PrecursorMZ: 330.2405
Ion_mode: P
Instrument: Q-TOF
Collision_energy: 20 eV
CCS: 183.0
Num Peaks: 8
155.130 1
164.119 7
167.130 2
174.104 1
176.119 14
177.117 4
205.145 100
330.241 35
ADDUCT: [M+H]+
FORMULA: C17H27N7
SMILES: CC(C)Cn1ncnc1CN1CCCC1c1ccc(N(C)C)nn1
